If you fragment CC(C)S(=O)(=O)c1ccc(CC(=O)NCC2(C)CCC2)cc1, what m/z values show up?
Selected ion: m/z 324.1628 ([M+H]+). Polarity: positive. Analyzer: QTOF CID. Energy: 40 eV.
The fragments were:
**> 30 %** 139.022
**5–30 %** 91.055 107.049 182.028
**≤ 5 %** 83.086 100.113 111.027 155.017 165.002
